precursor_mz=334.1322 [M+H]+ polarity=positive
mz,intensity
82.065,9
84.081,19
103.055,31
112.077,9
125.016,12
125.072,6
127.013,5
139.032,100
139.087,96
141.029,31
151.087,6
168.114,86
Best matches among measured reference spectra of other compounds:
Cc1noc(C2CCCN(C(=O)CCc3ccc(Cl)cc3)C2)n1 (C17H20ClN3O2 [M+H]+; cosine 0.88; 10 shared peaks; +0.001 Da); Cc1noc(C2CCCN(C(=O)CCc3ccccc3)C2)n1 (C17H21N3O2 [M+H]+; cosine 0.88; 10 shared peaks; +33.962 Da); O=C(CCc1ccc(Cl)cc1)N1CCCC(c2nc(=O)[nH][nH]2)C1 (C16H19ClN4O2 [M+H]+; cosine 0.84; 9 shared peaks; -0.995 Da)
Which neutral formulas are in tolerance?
C17H20ClN3O2 (+1.6 ppm), C11H21F2NO8 (+4.2 ppm), C20H16FN3O (-8.5 ppm), C13H16ClN9 (+9.6 ppm); 58 CHNOPSFCl formulas within 10 ppm
Elemental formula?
C17H20ClN3O2
Top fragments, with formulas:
168.114 C8H14N3O+, 139.087 C7H11N2O+, 139.032 C8H8Cl+, 103.055 C8H7+, 84.081 C5H10N+
Substructure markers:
125.016 = chlorobenzyl, 84.081 = tetrahydropyridinium (piperidine type)
Suggested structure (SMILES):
C(=O)(CCc1ccccc1Cl)N1CCCC(c2nc(C)no2)C1
Which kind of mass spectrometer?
Bruker timsTOF Pro 2
CE:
40 eV
CCS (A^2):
167.0
